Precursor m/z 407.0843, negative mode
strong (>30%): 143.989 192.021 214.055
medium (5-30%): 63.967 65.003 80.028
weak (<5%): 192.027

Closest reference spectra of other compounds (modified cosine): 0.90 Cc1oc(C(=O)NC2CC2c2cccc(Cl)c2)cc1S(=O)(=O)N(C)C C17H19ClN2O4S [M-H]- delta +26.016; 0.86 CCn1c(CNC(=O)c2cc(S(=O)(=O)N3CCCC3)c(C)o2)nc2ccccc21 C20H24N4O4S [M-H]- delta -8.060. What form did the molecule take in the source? [M-H]-. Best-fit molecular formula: C19H21ClN2O4S. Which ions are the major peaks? 214.055 C9H12NO3S-, 192.021 C10H7ClNO-, 65.003 C4HO-. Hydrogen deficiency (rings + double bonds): 10. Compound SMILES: Cc1oc(C(=O)NC2CC2c2cccc(Cl)c2)cc1S(=O)(=O)N1CCCC1. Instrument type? Bruker timsTOF Pro 2. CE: 40 eV. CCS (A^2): 195.9.
